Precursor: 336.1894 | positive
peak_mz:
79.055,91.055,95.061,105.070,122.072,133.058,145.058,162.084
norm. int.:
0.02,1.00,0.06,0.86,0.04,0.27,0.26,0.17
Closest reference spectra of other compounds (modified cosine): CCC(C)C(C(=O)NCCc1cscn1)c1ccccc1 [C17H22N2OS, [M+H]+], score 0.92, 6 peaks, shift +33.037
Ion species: [M+H]+
Monoisotopic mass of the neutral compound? 335.1809
Predicted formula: C18H23F2N3O
Ion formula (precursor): C18H24F2N3O+
What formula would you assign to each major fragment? 162.084 C6H10F2N3+; 145.058 C6H7F2N2+; 133.058 C5H7F2N2+; 122.072 C6H8N3+; 95.061 C5H7N2+; 91.055 C7H7+
Which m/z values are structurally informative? 91.055 = benzyl/tropylium
Q: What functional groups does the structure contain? amide, benzene ring, imidazole
Propose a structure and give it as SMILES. CCC(C)C(C(=O)NCCc1nccn1C(F)F)c1ccccc1
Which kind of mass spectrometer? Bruker timsTOF Pro 2
Which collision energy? 40 eV
CCS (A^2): 179.2
